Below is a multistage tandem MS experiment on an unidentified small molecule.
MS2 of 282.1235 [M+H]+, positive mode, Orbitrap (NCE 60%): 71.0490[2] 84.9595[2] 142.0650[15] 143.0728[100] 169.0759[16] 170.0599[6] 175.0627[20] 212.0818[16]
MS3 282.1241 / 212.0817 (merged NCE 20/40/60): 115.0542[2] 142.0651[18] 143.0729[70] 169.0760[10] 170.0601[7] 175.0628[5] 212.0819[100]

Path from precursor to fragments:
C16H16N3O2+, minus C4H6O gives C12H10N3O+
Formula: C16H15N3O2
Smiles: Cc1ccnc2ccc(-c3nc(C4CCCO4)no3)cc12
Name: 4-methyl-6-[3-(oxolan-2-yl)-1,2,4-oxadiazol-5-yl]quinoline
